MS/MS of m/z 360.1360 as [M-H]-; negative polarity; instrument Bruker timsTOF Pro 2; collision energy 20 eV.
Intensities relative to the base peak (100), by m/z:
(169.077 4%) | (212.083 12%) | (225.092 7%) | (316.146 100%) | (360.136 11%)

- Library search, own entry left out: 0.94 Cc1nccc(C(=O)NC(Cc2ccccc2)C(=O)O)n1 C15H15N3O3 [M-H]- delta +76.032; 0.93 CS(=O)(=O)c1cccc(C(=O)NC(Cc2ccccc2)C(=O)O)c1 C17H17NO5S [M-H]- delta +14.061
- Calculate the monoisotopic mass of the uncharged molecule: 361.1426
- Formula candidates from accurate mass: C21H19N3O3 (+1.8 ppm), C13H29ClFN3OS2 (+2.3 ppm), C12H25ClFN3O6 (+4.7 ppm), C10H27N5O5S2 (-5.8 ppm); 81 CHNOPSFCl formulas within 10 ppm
- Suggest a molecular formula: C21H19N3O3
- What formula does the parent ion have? C21H18N3O3-
- Major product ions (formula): 316.146 C20H18N3O-; 212.083 C12H10N3O-
- List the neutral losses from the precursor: CO2 (carbon dioxide) to 316.146
- Which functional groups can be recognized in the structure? carboxylic acid; amide; benzene ring
- Enter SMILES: O=C(O)c1cnc(C(=O)N(CCc2ccccc2)Cc2ccccc2)cn1
